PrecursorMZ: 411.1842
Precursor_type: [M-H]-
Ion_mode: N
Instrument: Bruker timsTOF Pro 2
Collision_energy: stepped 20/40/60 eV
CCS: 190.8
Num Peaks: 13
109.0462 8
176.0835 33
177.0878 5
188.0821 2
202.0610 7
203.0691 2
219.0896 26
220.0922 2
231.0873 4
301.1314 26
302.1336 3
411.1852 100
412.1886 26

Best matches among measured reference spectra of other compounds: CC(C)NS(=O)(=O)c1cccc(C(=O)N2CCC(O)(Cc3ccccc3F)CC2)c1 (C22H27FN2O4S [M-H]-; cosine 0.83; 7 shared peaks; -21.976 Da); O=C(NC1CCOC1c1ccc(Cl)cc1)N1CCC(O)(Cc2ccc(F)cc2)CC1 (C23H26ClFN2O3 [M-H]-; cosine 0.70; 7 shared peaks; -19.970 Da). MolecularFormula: C22H25FN4O3. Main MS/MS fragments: 301.1314 C15H17N4O3-; 231.0873 C11H11N4O2-; 202.0610 C10H8N3O2-; 176.0835 C9H10N3O-; 109.0462 C7H6F-. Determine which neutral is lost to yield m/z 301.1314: C7H7F. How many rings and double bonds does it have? 12. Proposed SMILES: Cc1nc2cc(=O)[nH]n2c(C)c1CC(=O)N1CCC(O)(Cc2ccc(F)cc2)CC1.
